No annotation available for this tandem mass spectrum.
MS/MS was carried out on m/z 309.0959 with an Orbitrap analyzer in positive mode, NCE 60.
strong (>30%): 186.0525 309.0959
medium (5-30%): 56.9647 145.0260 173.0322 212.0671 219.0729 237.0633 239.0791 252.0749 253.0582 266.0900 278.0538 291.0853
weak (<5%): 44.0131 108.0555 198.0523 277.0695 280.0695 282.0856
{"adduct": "[M+H]+", "fragments": "291.0853 C14H10F3N4+, 278.0538 C13H7F3N3O+, 277.0695 C13H8F3N4+, 145.0260 C7H4F3+", "formula": "C14H11F3N4O", "rdbe": "10", "groups": "benzene ring; pyrazole; trifluoromethyl", "smiles": "Cc1n[nH]c(=O)c2nn(-c3cccc(C(F)(F)F)c3)c(C)c12"}
